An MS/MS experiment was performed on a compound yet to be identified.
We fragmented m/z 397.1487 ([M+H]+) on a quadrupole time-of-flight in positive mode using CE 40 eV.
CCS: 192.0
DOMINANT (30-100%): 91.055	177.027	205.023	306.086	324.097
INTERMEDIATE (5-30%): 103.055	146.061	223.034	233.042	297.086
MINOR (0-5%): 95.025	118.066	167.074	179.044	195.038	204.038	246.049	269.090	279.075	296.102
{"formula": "C18H19F3N4O3", "smiles": "CN(C)C(=O)C(Cc1ccccc1)NC(=O)c1ccc(OCC(F)(F)F)nn1"}
